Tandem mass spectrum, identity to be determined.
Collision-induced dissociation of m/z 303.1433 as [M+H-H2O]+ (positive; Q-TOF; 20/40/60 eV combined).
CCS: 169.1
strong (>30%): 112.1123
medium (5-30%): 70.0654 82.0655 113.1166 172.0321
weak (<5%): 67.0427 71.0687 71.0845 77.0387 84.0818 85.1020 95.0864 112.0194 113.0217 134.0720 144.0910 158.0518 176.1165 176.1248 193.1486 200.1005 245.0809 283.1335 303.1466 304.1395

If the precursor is [M+H-H2O]+, then M = 303.1433 + 17.0033 = 320.1466 Da.
Mass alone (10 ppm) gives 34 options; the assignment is C13H19F3N4O2, error +1.8 ppm, RDBE 5.
Observed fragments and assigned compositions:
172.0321 C6H4F2N3O+, loss of C7H14FN
112.1123 C7H14N+, loss of C6H4F3N3O
95.0864 C7H11+, loss of C6H7F3N4O
82.0655 C5H8N+, loss of C8H10F3N3O
70.0654 C4H8N+, loss of C9H10F3N3O
The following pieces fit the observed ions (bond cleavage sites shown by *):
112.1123 *N(CC(*)(C)C)C1CC1
70.0654 *CN(*)C1CC1
Here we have 3-cyclopropyl-3-(2-hydroxy-2-methylpropyl)-1-[1-methyl-3-(trifluoromethyl)-1H-pyrazol-4-yl]urea, C13H19F3N4O2, whose SMILES is Cn1cc(NC(=O)N(CC(C)(C)O)C2CC2)c(C(F)(F)F)n1.
